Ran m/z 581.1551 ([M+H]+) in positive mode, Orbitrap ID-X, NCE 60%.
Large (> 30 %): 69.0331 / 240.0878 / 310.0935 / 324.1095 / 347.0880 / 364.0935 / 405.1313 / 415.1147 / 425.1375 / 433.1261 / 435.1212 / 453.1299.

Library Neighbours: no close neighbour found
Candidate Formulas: C23H26FN6O9P (-0.8 ppm), C24H27F6N4O2PS (-3.2 ppm), C25H33Cl2F6O2P (-3.7 ppm), C18H27ClF5N8O4P (-4.0 ppm), C39H21ClN4 (+4.0 ppm); 426 CHNOPSFCl formulas within 5 ppm
Formula: C23H26FN6O9P
Precursor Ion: C23H27FN6O9P+
Fragments: 435.1212 C21H16FN6O4+; 69.0331 C4H5O+
Class: Benzene and substituted derivatives / Aniline and substituted anilines
Smiles: COc1cc(Nc2ncc(F)c(Nc3ccc4c(n3)N(COP(=O)(O)O)C(=O)C(C)(C)O4)n2)cc(OC)c1OC
Name: Fostamatinib
